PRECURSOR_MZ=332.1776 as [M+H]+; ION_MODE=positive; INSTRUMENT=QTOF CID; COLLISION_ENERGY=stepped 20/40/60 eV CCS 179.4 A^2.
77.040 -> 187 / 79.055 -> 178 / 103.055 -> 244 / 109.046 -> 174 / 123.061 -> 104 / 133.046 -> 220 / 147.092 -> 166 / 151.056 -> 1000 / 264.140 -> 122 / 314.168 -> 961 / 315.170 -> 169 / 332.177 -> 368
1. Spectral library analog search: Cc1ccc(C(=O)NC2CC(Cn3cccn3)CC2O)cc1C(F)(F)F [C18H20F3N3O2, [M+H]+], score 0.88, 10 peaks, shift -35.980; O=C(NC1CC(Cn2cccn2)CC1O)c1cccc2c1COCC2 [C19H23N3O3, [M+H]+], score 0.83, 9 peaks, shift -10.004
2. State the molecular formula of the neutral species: C18H22FN3O2
3. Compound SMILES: CCc1ccc(F)cc1C(=O)NC1CC(Cn2cccn2)CC1O
